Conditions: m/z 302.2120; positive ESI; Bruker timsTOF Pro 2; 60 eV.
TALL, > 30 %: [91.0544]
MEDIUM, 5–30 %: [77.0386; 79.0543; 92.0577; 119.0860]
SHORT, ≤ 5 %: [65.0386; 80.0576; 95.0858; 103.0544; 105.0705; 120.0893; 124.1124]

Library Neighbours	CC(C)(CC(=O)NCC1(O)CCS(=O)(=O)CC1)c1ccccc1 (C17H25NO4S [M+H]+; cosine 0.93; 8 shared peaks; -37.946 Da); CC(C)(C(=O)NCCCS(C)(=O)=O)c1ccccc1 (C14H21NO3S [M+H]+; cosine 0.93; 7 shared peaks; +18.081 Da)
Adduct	[M+H]+
Formula	C19H27NO2
Fragments	124.1124 C8H14N+, 119.0860 C9H11+, 91.0544 C7H7+, 79.0543 C6H7+, 77.0386 C6H5+
Diagnostic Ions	77.0386 = phenyl
Smiles	CC(C)(CC(=O)N1CCC(O)C12CCCC2)c1ccccc1
